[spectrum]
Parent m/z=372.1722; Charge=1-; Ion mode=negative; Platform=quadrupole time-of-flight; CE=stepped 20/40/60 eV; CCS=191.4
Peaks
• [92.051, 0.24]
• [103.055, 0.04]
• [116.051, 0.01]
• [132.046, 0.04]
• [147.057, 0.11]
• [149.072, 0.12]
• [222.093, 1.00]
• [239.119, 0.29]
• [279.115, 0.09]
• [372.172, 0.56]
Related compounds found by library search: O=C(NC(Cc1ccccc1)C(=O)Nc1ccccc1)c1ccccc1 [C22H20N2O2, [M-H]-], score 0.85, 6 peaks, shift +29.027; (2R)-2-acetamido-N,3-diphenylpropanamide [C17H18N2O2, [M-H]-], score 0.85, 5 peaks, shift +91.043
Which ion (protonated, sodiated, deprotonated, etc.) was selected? [M-H]-
Formula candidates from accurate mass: C23H23N3O2 (+1.2 ppm), C18H24ClN7 (+3.5 ppm), C17H31ClF3NS (-6.2 ppm), C14H26F3N3O5 (-8.0 ppm), C13H26F3N5O2S (+9.5 ppm); 69 CHNOPSFCl formulas within 10 ppm
Provide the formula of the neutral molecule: C23H23N3O2
Precursor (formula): C23H22N3O2-
Give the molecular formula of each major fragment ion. 239.119 C15H15N2O-; 222.093 C15H12NO-; 149.072 C8H9N2O-; 147.057 C8H7N2O-; 92.051 C6H6N-
Top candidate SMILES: O=C(CCc1ccccn1)NC(Cc1ccccc1)C(=O)Nc1ccccc1
